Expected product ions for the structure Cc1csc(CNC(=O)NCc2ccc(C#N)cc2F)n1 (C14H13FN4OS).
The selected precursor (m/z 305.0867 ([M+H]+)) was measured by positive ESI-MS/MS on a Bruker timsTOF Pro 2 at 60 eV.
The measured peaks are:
strong (>30%): 112.022
medium (5-30%): 70.996 72.004 85.012 107.030 [C7H4F+] 134.041 [C8H5FN+]
weak (<5%): 100.023
